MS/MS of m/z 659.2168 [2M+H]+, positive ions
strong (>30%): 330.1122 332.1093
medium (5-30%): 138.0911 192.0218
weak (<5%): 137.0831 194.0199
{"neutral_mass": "329.1043", "formula": "C16H16ClN5O", "precursor_ion": "C32H33Cl2N10O2+", "name": "5-(4-chlorophenyl)-2-({3-methyl-5H,6H,7H,8H-[1,2,4]triazolo[4,3-a]pyrazin-7-yl}methyl)-1,3-oxazole", "smiles": "Cc1nnc2n1CCN(Cc1ncc(-c3ccc(Cl)cc3)o1)C2", "instrument": "Bruker timsTOF Pro 2", "collision_energy": "40 eV", "ccs": "238.0"}
